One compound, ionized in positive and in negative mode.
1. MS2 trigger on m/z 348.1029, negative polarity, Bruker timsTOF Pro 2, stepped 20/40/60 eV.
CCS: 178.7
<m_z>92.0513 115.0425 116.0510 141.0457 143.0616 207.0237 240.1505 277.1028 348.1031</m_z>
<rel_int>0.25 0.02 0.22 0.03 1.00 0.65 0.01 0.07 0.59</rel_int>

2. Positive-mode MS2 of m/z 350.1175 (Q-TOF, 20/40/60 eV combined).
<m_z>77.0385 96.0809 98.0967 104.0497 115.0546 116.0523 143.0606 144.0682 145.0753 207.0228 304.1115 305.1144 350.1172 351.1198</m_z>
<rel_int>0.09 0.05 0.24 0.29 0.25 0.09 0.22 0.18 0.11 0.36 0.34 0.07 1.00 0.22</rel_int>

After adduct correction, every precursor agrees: 349.1102 from 348.1029 as [M-H]-; 349.1102 from 350.1175 as [M+H]+.
Molecular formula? C16H19N3O4S
Main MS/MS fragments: from the [M+H]+ precursor, 304.1115 C15H18N3O2S+; 207.0228 C9H7N2O2S+; 143.0606 C9H7N2+; 104.0497 C7H6N+; 98.0967 C6H12N+
What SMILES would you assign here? O=S(=O)(c1cnn(-c2ccccc2)c1)N1CCCC(C)C1C(=O)O
